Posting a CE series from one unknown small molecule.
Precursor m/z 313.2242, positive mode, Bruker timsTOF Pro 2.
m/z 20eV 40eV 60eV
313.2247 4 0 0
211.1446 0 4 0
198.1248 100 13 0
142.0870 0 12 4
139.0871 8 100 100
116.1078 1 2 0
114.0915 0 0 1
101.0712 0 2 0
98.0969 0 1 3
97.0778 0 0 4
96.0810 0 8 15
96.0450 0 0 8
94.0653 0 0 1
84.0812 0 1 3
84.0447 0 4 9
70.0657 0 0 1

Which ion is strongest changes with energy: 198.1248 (C9H16N3O2+) at the low end, 139.0871 (C7H11N2O+) at the high end.
- Anyone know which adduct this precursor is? [M+H]+
- Annotated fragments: 198.1248 C9H16N3O2+, 142.0870 C7H12NO2+, 139.0871 C7H11N2O+, 96.0810 C6H10N+
- Based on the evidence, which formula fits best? C15H28N4O3
- Structure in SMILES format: CNC(=O)CN1CCC(NC(=O)N2CC(C)OC(C)C2)CC1
